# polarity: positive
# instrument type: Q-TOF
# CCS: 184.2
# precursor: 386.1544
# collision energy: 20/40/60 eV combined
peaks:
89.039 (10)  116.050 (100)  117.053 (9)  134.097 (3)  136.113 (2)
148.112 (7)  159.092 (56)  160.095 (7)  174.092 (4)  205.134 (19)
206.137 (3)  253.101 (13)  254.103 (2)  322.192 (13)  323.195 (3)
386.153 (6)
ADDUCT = [M+H]+
FORMULA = C20H23N3O3S
SMILES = CCN(C(=O)CN(C)S(=O)(=O)Cc1ccc(C#N)cc1)c1ccccc1C
NAME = N-ethyl-2-[N-methyl(4-cyanophenyl)methanesulfonamido]-N-(2-methylphenyl)acetamide
